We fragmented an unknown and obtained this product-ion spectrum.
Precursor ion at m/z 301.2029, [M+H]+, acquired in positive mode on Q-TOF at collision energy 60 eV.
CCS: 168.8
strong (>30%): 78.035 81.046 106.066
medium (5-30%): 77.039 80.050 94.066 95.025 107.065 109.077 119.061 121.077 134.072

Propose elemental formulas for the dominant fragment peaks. 134.072 C7H8N3+; 121.077 C7H9N2+; 106.066 C7H8N+; 81.046 C4H5N2+; 78.035 C5H4N+. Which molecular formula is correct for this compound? C17H24N4O. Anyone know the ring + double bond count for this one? 8. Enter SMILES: CC(NC1CCOC1c1ccnn1C(C)C)c1ccccn1.
